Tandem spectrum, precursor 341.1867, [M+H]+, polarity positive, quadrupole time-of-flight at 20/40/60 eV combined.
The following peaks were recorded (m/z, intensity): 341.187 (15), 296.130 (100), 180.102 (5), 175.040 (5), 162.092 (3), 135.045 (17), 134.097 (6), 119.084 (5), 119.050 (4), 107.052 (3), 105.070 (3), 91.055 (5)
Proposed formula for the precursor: C20H25N2O3+
Label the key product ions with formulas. 296.130 C18H18NO3+, 135.045 C8H7O2+, 134.097 C9H12N+
Provide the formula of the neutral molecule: C20H24N2O3
Structure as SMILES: Cc1ccc(NC(=O)COc2cc(C(=O)N(C)C)ccc2C)cc1C
